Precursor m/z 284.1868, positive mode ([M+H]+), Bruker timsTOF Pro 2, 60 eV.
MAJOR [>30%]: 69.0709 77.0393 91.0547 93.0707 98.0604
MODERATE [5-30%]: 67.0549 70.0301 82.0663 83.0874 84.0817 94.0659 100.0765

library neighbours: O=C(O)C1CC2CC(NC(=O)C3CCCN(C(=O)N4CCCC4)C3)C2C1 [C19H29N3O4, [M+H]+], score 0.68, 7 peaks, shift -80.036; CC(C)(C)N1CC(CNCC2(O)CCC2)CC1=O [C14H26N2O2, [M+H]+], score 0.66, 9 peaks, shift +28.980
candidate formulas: C15H25NO4 (+4.1 ppm), C13H22FN5O (-4.6 ppm), C15H26ClN3 (-7.1 ppm), C9H26N5O3P (+7.8 ppm), C10H23F2N5O2 (-8.7 ppm); 12 CHNOPSFCl formulas within 10 ppm
formula: C15H25NO4
smiles: C1CC12COCCN(C(=O)C(CC(=O)O)CC(C)C)C2
